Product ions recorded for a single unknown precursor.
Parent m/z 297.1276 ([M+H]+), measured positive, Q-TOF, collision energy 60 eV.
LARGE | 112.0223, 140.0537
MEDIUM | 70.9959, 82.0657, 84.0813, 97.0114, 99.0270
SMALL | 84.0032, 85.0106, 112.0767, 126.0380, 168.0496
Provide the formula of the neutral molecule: C14H20N2O3S. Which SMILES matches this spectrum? c1(CCCC(=O)N2CCC(C(=O)O)CC2)csc(C)n1. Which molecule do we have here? 1-[4-(2-methyl-1,3-thiazol-4-yl)butanoyl]piperidine-4-carboxylic acid.
